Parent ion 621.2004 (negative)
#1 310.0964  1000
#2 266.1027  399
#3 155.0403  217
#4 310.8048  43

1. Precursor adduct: [2M-H]-
2. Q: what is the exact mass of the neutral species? 311.1037
3. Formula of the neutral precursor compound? C14H18ClN3O3
4. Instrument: Bruker timsTOF Pro 2
5. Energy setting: 40 eV
6. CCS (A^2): 240.1
